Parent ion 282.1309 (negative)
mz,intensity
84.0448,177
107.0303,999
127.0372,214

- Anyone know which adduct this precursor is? [M-H]-
- Candidate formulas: C15H19F2NO2 (-0.7 ppm), C10H22FN3O3S (+5.6 ppm), C15H22FNOS (-8.6 ppm); 19 CHNOPSFCl formulas within 10 ppm
- Composition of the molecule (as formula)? C15H19F2NO2
- Give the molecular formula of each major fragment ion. 127.0372 C7H5F2-, 107.0303 C7H4F-, 84.0448 C4H6NO-
- Top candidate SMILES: Cc1cc(C(=O)NC2CCCC2(C)CO)c(F)cc1F
- Instrument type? Bruker timsTOF Pro 2
- CE: 40 eV
- CCS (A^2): 167.1
